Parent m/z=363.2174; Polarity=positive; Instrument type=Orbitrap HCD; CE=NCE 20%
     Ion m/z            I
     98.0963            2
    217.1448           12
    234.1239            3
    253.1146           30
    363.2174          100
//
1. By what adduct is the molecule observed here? [M+H]+
2. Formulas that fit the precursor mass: C12H24F2N10O (-0.4 ppm), C22H26N4O (-1.5 ppm), C11H28F2N6O5 (+3.3 ppm), C10H29F2N8O2P (-4.9 ppm); 18 CHNOPSFCl formulas within 5 ppm
3. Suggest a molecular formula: C22H26N4O
4. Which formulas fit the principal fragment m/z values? 217.1448 C12H17N4+
5. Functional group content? amide; benzene ring; pyridine; pyrrolidine; imidazole
6. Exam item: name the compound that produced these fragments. 1-(3-{3-ETHYL-3H-IMIDAZO[4,5-B]PYRIDIN-2-YL}PYRROLIDIN-1-YL)-4-PHENYLBUTAN-1-ONE
7. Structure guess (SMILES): CCn1c(C2CCN(C(=O)CCCc3ccccc3)C2)nc2cccnc21
